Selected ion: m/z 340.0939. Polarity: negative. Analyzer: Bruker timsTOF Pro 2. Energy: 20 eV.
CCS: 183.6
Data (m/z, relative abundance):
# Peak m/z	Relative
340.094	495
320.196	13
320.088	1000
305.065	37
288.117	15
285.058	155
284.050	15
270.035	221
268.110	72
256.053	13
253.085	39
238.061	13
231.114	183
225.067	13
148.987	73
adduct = [M-H]-
formula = C15H17F2N3O2S
groups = methoxy; aniline nitrogen; benzene ring
smiles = C=CCc1cc(CNc2nnc(C(F)F)s2)cc(OC)c1OC
name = 5-(difluoromethyl)-N-{[3,4-dimethoxy-5-(prop-2-en-1-yl)phenyl]methyl}-1,3,4-thiadiazol-2-amine
